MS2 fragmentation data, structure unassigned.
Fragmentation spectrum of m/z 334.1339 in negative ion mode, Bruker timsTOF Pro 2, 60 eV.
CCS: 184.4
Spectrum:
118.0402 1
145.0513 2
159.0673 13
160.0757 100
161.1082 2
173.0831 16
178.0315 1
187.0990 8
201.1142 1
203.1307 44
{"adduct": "[M-H]-", "formula": "C15H21N5O2S", "smiles": "c1(C)nc2nc(SCC3CNC(=O)O3)nn2c(C)c1CCCC"}
